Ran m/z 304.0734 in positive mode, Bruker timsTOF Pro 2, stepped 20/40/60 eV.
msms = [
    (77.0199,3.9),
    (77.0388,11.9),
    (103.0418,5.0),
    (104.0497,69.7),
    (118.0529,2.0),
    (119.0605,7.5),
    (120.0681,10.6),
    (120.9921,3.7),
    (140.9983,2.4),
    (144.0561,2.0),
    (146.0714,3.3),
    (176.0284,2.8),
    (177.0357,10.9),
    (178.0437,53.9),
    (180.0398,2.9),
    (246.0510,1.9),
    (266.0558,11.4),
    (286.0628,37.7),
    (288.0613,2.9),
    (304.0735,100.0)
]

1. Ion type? [M+H]+
2. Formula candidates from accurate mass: C12H12F3N3OS (+2.7 ppm), C11H17ClF3NOS (-3.4 ppm), C9H10F5N3O3 (+6.2 ppm), C10H16ClF2NO5 (-7.9 ppm); 54 CHNOPSFCl formulas within 10 ppm
3. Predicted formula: C12H12F3N3OS
4. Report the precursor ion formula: C12H13F3N3OS+
5. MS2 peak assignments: 286.0628 C12H11F3N3S+; 178.0437 C8H8N3S+; 77.0388 C6H5+
6. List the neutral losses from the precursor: H2O (water) to 286.0628
7. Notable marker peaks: 77.0388 = phenyl
8. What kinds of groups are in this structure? alcohol; thioether; benzene ring; trifluoromethyl
9. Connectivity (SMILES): OC(CSc1nnc(-c2ccccc2)[nH]1)CC(F)(F)F
10. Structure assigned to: 4,4,4-trifluoro-1-[(5-phenyl-4H-1,2,4-triazol-3-yl)sulfanyl]butan-2-ol
